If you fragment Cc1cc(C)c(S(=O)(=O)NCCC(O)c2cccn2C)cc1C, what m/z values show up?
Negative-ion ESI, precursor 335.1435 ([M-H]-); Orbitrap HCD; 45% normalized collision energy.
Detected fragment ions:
335.1425, 3; 254.0842, 2; 198.0582, 100; 183.0474, 10; 122.0604, 7; 63.9618, 2; 43.0184, 2; 41.0027, 2
